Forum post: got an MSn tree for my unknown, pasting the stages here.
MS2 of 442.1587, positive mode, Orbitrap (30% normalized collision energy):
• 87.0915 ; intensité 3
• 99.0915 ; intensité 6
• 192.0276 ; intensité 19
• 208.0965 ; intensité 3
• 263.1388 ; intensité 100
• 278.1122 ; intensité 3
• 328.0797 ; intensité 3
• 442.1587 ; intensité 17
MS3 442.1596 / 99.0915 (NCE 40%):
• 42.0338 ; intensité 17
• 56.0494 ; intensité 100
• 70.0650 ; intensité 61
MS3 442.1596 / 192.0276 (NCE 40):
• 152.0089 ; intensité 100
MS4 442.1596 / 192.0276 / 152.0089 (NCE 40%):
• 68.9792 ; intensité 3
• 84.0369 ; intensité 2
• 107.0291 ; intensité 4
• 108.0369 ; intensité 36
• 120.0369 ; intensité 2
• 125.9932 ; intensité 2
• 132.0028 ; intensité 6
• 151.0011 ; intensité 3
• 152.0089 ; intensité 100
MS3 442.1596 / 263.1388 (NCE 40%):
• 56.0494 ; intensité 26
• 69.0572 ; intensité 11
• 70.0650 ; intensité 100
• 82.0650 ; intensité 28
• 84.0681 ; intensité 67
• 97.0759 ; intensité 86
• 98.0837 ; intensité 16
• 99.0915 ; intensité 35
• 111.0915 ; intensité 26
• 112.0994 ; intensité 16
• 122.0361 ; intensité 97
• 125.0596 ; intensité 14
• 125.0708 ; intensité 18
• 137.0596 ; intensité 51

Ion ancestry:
C23H25FN3O3S+, minus C18H14FNO3S gives C5H11N2+
C23H25FN3O3S+, minus C13H18N2O3 gives C10H7FNS+, minus C2H2N gives C8H5FS+
C23H25FN3O3S+, minus C9H6FNS gives C14H19N2O3+
Name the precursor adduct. [M+H]+
Elemental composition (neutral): C23H24FN3O3S
Can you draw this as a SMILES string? COc1ccccc1OCC(=O)N1CCN(Cc2nc(-c3ccc(F)cc3)cs2)CC1
